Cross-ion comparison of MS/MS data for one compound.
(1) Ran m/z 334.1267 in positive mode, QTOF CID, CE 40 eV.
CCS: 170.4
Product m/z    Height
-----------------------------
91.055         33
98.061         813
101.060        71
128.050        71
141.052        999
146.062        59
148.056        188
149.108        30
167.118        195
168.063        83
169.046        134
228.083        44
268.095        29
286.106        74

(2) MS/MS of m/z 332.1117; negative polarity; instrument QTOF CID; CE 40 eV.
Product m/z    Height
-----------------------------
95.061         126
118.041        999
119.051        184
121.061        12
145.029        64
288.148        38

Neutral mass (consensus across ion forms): 333.1194 from 334.1267 as [M+H]+, 333.1190 from 332.1117 as [M-H]-
{"formula": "C15H18F3NO4", "fragments": "from the [M-H]- precursor, 145.029 C9H5O2-; 118.041 C8H6O-", "smiles": "O=C(NC(CO)c1ccccc1C(F)(F)F)C1(O)CCOCC1"}
